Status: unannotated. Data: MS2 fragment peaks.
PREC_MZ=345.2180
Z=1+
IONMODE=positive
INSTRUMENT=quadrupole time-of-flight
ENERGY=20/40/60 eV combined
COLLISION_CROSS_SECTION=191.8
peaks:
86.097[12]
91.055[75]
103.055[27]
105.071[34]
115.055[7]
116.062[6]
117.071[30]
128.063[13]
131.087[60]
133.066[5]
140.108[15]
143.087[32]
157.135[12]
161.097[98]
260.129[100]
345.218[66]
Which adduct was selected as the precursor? [M+H]+. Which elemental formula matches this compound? C20H28N2O3. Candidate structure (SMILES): C1(NC(=O)CCNC(=O)C2(c3ccccc3)CCOCC2)CCCC1. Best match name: N-cyclopentyl-3-[(4-phenyloxan-4-yl)formamido]propanamide.
